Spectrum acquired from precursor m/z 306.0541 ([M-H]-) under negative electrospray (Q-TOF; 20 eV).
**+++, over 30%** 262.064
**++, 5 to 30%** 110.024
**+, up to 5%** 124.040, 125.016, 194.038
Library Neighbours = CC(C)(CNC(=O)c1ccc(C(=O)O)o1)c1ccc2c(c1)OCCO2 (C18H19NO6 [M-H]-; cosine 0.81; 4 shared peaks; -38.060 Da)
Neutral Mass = 307.0611
Formula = C15H14ClNO4
Precursor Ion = C15H13ClNO4-
Fragments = 262.064 C14H13ClNO2-; 194.038 C10H9ClNO-; 110.024 C5H4NO2-
Name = 5-{[3-(2-chlorophenyl)propyl]carbamoyl}furan-2-carboxylic acid
Smiles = O=C(O)c1ccc(C(=O)NCCCc2ccccc2Cl)o1
